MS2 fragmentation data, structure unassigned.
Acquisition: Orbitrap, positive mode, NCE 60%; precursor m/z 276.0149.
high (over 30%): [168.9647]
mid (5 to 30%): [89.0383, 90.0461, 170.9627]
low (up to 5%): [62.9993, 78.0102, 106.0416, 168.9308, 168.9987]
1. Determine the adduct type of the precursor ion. [M+H]+
2. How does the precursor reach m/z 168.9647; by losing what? C4H10ClN
3. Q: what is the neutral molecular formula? C11H15BrClN
4. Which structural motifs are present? tertiary amine; benzene ring; aryl bromide
5. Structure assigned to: DSP 4
6. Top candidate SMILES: N(CC)(CCCl)Cc1ccccc1Br
